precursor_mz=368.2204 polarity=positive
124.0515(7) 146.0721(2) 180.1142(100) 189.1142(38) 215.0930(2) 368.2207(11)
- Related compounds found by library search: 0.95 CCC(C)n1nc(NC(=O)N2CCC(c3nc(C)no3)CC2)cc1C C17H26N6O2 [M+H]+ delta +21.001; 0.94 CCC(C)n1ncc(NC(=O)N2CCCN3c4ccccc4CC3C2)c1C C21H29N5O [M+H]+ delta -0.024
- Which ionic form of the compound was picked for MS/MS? [M+H]+
- Candidate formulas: C18H38ClNS2 (-0.8 ppm), C19H25N7O (+2.9 ppm), C20H30FNO4 (-7.5 ppm); 35 CHNOPSFCl formulas within 10 ppm
- Identify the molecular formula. C19H25N7O
- Suggested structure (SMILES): CCC(C)n1nc(NC(=O)N2CCN(c3ncccc3C#N)CC2)cc1C
- Which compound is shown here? N-[1-(butan-2-yl)-5-methyl-1H-pyrazol-3-yl]-4-(3-cyanopyridin-2-yl)piperazine-1-carboxamide
- MS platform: Bruker timsTOF Pro 2
- Energy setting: 20 eV
- CCS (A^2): 194.7
